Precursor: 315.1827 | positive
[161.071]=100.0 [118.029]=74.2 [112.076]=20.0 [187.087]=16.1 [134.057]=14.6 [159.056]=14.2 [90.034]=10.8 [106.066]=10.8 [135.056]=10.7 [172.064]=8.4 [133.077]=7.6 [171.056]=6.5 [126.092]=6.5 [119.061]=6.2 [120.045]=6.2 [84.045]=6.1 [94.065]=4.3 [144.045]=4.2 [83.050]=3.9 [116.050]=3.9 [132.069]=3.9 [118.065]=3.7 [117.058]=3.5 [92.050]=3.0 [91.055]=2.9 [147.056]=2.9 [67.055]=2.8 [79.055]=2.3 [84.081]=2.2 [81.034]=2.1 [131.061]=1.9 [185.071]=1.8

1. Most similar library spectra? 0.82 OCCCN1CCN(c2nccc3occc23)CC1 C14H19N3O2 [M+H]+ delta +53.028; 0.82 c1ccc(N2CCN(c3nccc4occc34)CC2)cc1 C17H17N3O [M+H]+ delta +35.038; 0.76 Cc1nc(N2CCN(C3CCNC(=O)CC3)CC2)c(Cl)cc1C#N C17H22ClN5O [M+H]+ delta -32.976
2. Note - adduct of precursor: [M+H]+
3. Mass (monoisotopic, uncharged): 314.1743
4. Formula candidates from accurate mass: C16H27ClN2O2 (-2.2 ppm), C17H22N4O2 (+3.7 ppm), C12H28FN2O4P (-5.2 ppm), C14H26ClF3N2 (+5.6 ppm); 26 CHNOPSFCl formulas within 10 ppm
5. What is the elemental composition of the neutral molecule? C17H22N4O2
6. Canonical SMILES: O=C1CCC(N2CCN(c3nccc4occc34)CC2)CCN1
7. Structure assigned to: 5-(4-{furo[3,2-c]pyridin-4-yl}piperazin-1-yl)azepan-2-one
8. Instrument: Bruker timsTOF Pro 2
9. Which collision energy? 60 eV
10. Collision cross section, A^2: 167.3
